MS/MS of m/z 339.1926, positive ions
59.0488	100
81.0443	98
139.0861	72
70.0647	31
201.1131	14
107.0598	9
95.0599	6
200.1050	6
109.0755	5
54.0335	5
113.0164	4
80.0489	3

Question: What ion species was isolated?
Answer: [M+H]+
Question: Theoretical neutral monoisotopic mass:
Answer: 338.1855
Question: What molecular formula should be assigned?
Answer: C18H22N6O
Question: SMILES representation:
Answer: COCCn1cc(CNc2nc(-c3cccnc3)nc(C)c2C)cn1
Question: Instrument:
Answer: Orbitrap ID-X
Question: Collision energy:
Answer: 60% (normalized)
